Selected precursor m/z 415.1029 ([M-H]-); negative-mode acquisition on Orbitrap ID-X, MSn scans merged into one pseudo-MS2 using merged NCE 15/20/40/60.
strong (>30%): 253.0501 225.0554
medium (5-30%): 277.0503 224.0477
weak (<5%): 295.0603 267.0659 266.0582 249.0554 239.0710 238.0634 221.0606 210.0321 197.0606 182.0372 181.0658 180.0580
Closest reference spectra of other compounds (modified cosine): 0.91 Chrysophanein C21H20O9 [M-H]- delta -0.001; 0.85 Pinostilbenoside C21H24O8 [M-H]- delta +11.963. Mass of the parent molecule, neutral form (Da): 416.1107. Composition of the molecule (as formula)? C21H20O9. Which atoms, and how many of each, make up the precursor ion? C21H19O9-. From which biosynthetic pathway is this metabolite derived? Polyketides / Polycyclic aromatic polyketides / Anthraquinones and anthrones. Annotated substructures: ketone, phenol, alcohol, glycoside, benzene ring. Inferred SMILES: Cc1cc(O)c2c(c1)C(=O)c1cccc(OC3OC(CO)C(O)C(O)C3O)c1C2=O. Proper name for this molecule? Chrysophanol-8-O-beta-D-glucopyranoside. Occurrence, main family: Polygonaceae.
